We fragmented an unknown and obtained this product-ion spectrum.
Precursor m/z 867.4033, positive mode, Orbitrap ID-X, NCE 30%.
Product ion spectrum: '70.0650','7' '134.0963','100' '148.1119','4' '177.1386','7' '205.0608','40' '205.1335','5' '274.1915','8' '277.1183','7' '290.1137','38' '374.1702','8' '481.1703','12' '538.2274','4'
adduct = [M+H]+
formula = C45H54N8O10
name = Pristinamycin IA
smiles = CCC1NC(=O)C(NC(=O)c2ncccc2O)C(C)OC(=O)C(c2ccccc2)NC(=O)C2CC(=O)CCN2C(=O)C(Cc2ccc(N(C)C)cc2)N(C)C(=O)C2CCCN2C1=O
